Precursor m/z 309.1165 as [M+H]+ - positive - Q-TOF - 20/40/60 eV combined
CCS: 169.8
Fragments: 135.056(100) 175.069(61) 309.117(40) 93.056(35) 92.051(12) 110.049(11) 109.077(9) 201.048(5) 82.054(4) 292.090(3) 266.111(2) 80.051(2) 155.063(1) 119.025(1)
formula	C14H14F2N4O2
name	3-[6-(2,2-difluoroethoxy)pyridin-2-yl]-1-[(pyridin-3-yl)methyl]urea
smiles	O=C(NCc1cccnc1)Nc1cccc(OCC(F)F)n1
